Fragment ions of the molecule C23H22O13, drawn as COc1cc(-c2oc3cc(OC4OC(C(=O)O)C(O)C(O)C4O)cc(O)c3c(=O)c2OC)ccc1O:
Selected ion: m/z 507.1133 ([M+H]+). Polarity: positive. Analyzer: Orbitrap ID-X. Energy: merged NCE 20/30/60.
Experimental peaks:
strong (>30%): 331.0814 [C17H15O7+] 316.0580 [C16H12O7+]
medium (5-30%): 507.1136 [C23H23O13+] 315.0503 [C16H11O7+] 301.0347 [C15H9O7+]
weak (<5%): 288.0634 [C15H12O6+] 273.0399 [C14H9O6+] 245.0445 [C13H9O5+]
